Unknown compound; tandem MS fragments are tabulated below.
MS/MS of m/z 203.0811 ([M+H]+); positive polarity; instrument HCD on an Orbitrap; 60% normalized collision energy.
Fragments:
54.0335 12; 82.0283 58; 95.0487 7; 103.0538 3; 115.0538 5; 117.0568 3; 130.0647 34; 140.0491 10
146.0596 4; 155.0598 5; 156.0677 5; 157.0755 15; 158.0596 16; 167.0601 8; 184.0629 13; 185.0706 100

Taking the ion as [M+H]+, the neutral mass is 203.0811 - 1.0073 = 202.0738 Da.
Accurate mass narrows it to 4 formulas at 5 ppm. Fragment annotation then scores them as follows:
C8H14ClF3 +1.0 ppm, 0%
C11H10N2O2 -2.0 ppm, 97%
C6H11ClN6 +2.2 ppm, 4%
C6H10F4N2O +4.4 ppm, 0%
m/z 185.0706 fits C11H10N2O2 (as C11H9N2O+) and rules out C6H11ClN6.
Going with C11H10N2O2 here - most fragments fit it, -2.0 ppm off, RDBE 8.
Formulas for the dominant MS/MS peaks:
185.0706 C11H9N2O+, loss of water (H2O)
184.0629 C11H8N2O+, loss of H3O
167.0601 C11H7N2+, loss of two waters (H4O2)
158.0596 C10H8NO+, loss of CH3NO
157.0755 C10H9N2+, loss of CH2O2
156.0677 C10H8N2+, loss of CH3O2
155.0598 C10H7N2+, loss of CH4O2
Substructure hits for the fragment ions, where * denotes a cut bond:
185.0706 *C1CCn2c1nc1ccccc1c2=O
184.0629 *C1CCn2c1nc1ccccc1c2=O
The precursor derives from Vasicinone (C11H10N2O2), SMILES O=c1c2ccccc2nc2n1CCC2O.
Note: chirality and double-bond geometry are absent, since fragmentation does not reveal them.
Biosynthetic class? Alkaloids > Anthranilic acid alkaloids
Reported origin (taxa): Justicia adhatoda, Peganum harmala, Peganum nigellastrum, Nitraria sibirica and others
